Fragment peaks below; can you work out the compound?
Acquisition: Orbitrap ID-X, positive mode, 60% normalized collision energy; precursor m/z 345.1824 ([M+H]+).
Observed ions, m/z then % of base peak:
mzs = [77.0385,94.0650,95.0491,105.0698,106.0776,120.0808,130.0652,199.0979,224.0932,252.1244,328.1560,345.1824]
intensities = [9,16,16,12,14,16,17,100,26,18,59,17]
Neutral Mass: 344.1749
Precursor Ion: C20H21N6+
Fragments: 328.1560 C20H18N5+; 252.1244 C14H14N5+; 224.0932 C12H10N5+; 120.0808 C8H10N+; 106.0776 C8H10+; 105.0698 C8H9+; 94.0650 C6H8N+; 77.0385 C6H5+
Neutral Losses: H3N (ammonia) to 328.1560
Diagnostic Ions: 77.0385 = phenyl
Formula: C20H20N6
Rdbe: 14
Groups: aniline nitrogen; benzene ring; pyrazole; pyrimidine
Smiles: Cc1ccc(Nc2nc(Nc3ccccc3)c3cnn(C)c3n2)cc1C
